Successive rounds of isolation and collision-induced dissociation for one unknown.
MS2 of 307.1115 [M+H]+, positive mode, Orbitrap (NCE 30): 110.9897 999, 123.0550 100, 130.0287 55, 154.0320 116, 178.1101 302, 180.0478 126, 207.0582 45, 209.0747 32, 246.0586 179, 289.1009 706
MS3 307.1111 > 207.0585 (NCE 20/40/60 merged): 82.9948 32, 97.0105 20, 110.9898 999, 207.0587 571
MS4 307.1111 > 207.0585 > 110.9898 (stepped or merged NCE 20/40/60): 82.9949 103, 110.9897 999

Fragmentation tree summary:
C15H19N2O3S+ -(C5H8O2)-> C10H11N2OS+ -(C5H8N2)-> C5H3OS+
What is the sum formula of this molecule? C15H18N2O3S
Write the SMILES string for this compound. O=C(c1cccs1)N1CCN(CC(O)c2ccco2)CC1
